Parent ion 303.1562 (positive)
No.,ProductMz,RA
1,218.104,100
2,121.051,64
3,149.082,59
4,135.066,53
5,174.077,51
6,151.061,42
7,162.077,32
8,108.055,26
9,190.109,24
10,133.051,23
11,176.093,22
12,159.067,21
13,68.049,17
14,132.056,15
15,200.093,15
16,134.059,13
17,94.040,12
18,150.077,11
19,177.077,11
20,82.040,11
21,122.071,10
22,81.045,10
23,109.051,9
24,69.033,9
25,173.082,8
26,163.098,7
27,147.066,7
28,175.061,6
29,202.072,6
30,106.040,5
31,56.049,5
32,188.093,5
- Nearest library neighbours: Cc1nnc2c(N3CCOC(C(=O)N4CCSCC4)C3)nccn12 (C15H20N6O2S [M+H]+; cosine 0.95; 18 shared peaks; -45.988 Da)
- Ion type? [M+H]+
- Possible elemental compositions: C10H23FN2O7 (0.0 ppm), C14H18N6O2 (-0.7 ppm), C16H21F3O2 (-1.5 ppm); 13 CHNOPSFCl formulas within 5 ppm
- Suggest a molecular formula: C14H18N6O2
- Precursor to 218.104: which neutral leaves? C4H7NO
- Canonical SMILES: Cc1nnc2c(N3CCOC(C(=O)NC4CC4)C3)nccn12
- MS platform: Orbitrap ID-X
- Energy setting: 60% (normalized)
